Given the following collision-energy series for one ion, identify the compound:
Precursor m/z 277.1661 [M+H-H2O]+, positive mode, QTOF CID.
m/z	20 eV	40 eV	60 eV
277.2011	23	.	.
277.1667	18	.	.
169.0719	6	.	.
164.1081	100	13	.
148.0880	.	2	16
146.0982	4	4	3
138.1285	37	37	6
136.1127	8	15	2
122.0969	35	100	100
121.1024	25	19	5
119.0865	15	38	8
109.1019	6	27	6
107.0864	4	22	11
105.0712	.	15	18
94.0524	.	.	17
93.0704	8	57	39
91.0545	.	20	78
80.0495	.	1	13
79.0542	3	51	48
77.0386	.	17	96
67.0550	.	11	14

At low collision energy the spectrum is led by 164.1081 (C10H14NO+); at high energy, 122.0969 (C8H12N+) takes over.
fragments: 164.1081 C10H14NO+; 138.1285 C9H16N+; 136.1127 C9H14N+; 122.0969 C8H12N+; 121.1024 C9H13+; 119.0865 C9H11+; 109.1019 C8H13+; 107.0864 C8H11+
formula: C14H22N4O3
smiles: Cc1nonc1CNC(=O)N1CCC2(O)CCCCC2C1
